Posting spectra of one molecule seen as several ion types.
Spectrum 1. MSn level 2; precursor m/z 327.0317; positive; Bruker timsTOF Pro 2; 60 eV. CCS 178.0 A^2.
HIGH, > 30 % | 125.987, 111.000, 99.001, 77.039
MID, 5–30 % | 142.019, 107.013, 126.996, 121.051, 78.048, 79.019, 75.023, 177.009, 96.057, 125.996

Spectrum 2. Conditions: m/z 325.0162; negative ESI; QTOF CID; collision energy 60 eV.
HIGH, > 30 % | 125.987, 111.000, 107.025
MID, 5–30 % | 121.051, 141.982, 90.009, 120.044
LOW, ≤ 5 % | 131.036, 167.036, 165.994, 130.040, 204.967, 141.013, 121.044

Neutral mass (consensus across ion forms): 326.0244 from 327.0317 as [M+H]+, 326.0235 from 325.0162 as [M-H]-
Best-fit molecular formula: C12H11ClN4O3S. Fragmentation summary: from the [M-H]- precursor, 121.051 C5H5N4-, 111.000 C6H4Cl-, 90.009 C4N3-. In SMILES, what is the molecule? COc1ccc(S(=O)(=O)Nc2[nH]nc(C)c2C#N)cc1Cl.
